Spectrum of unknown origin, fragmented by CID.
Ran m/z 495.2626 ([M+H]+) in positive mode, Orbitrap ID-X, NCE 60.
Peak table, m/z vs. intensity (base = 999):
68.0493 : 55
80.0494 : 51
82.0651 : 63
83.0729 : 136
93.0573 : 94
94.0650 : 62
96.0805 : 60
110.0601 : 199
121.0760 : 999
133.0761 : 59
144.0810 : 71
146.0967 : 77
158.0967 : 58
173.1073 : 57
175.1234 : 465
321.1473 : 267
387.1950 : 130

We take [M+H]+, so the intact neutral weighs 495.2626 - 1.0073 = 494.2553 Da.
102 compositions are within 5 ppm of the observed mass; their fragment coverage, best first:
C25H31FN8O2 -0.2 ppm, 100%
C27H34F4N2O2 -0.6 ppm, 100%
C28H30N8O +2.2 ppm, 100%
Equal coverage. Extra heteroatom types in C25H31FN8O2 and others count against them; C28H30N8O stands (+2.2 ppm, RDBE 18).
Given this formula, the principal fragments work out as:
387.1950 C22H23N6O+, loss of C6H8N2
321.1473 C17H17N6O+, loss of C11H14N2
175.1234 C11H15N2+, loss of C17H16N6O
121.0760 C7H9N2+, loss of C21H22N6O
83.0729 C5H9N+, loss of C23H22N7O
Product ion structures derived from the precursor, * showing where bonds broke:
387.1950 *CCC(CC*)n1ncc2c(N3CCOCC3)nc(-c3ccc4[nH]ccc4c3)nc21
321.1473 *n1ncc2c(N3CCOCC3)nc(-c3ccc4[nH]ccc4c3)nc21
175.1234 *C1CCN(Cc2cccnc2)CC1
83.0729 *C1CCN(*)CC1
In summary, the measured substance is c1cncc(CN2CCC(n3ncc4c(N5CCOCC5)nc(-c5ccc6[nH]ccc6c5)nc43)CC2)c1, of composition C28H30N8O.
Can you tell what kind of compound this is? Indoles
